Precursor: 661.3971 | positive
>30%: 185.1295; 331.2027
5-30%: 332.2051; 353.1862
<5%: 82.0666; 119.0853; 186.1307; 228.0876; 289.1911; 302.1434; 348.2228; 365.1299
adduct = [2M+H]+
formula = C19H26N2O3
smiles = CCc1ccccc1CC(=O)N1CCC2OCCN(C(C)=O)C2C1
instrument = Bruker timsTOF Pro 2
collision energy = 20/40/60 eV combined
ccs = 255.7
